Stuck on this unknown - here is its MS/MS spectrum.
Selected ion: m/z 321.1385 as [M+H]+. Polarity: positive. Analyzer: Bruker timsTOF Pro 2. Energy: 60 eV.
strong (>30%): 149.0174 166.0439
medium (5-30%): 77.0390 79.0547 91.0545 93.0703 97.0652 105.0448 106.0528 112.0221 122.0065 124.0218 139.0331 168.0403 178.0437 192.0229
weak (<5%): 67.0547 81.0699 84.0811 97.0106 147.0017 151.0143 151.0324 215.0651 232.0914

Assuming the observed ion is [M+H]+, M is 321.1385 - 1.0073 = 320.1312 Da.
Searched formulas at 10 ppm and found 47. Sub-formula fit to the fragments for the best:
C15H20N4O2S +1.6 ppm, 97%
C14H22ClFN2O3 +2.9 ppm, 85%
C13H22FN2O4P +3.4 ppm, 89%
C12H18F2N4O4 +5.0 ppm, 95%
C17H18F2N2O2 -7.5 ppm, 84%
Top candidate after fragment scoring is C15H20N4O2S at +1.6 ppm with RDBE 8.
Fragment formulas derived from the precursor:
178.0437 C8H8N3S+, loss of C7H13NO2
166.0439 C7H8N3S+, loss of C8H13NO2
149.0174 C7H5N2S+, loss of C8H16N2O2
106.0528 C6H6N2+, loss of C9H15N2O2S
97.0652 C6H9O+, loss of C9H12N4OS
79.0547 C6H7+, loss of C9H14N4O2S
77.0390 C6H5+, loss of C9H16N4O2S
Q: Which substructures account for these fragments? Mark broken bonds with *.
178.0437 *C(*)Nc1ncnc2c(C)csc12
166.0439 *Nc1ncnc2c(C)csc12
149.0174 *c1ncnc2c(C)csc12
97.0652 *C(*)C1CCOCC1
Identified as 3-({7-methylthieno[3,2-d]pyrimidin-4-yl}amino)-3-(oxan-4-yl)propanamide (C15H20N4O2S); SMILES: Cc1csc2c(NC(CC(N)=O)C3CCOCC3)ncnc12
